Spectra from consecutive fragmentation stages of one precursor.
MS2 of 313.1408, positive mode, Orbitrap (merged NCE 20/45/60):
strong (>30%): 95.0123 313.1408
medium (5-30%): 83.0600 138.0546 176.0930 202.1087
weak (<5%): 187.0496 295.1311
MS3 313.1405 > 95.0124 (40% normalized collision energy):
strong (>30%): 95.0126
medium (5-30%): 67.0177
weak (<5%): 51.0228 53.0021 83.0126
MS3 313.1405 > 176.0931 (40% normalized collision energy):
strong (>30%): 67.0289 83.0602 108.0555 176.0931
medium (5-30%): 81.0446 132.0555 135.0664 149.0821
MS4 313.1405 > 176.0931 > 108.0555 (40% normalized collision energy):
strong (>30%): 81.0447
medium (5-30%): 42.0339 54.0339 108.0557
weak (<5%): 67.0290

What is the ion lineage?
C15H17N6O2+ -(C10H14N6)-> C5H3O2+
C15H17N6O2+ -(C7H7NO2)-> C8H10N5+ -(C3H4N2)-> C5H6N3+
1. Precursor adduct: [M+H]+
2. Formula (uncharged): C15H16N6O2
3. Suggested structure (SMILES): Cc1nccn1-c1cc(NCCNC(=O)c2ccco2)ncn1
